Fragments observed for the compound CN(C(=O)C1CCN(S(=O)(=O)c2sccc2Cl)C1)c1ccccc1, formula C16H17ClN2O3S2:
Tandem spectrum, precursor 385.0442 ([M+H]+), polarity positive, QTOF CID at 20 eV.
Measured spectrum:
> [385.0449, 45] C16H18ClN2O3S2+
> [277.9711, 52] C9H9ClNO3S2+
> [267.0804, 100] C12H15N2O3S+
> [249.9767, 3] C8H9ClNO2S2+
> [198.0144, 43]
> [187.1238, 9] C12H15N2+
> [108.0813, 22] C7H10N+
